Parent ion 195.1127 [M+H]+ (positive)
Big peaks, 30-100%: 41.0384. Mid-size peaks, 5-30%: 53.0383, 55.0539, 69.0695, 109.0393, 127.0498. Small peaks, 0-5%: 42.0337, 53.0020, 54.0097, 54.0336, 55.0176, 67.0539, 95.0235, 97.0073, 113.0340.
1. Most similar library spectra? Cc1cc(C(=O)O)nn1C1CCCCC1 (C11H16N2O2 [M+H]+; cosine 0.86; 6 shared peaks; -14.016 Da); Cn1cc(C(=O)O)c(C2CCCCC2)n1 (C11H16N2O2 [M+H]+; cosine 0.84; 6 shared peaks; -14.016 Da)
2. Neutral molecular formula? C10H14N2O2
3. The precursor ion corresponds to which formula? C10H15N2O2+
4. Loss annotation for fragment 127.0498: C5H8
5. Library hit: 1-(1-cyclopropylethyl)-5-methyl-1H-pyrazole-3-carboxylic acid
6. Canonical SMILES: Cc1cc(C(=O)O)nn1C(C)C1CC1
7. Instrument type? Orbitrap ID-X
8. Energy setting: NCE 60
